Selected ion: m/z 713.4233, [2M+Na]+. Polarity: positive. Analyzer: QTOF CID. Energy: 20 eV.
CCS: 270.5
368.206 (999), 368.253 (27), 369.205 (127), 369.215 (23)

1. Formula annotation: C18H27N5O2
2. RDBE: 8
